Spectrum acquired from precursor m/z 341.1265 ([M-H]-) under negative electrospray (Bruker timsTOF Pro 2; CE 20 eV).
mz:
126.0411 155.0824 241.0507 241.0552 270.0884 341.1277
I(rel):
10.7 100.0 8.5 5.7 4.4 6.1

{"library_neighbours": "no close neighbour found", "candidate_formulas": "C16H23ClN2O4 (-2.5 ppm), C14H28ClFN2S2 (-8.4 ppm), C16H21F2N2O2P (+8.5 ppm), C14H20ClFN6O (-9.8 ppm); 66 CHNOPSFCl formulas within 10 ppm", "formula": "C16H23ClN2O4", "smiles": "CCNC(=O)CN(CC)C(=O)c1cc(Cl)c(OCC)c(OC)c1"}
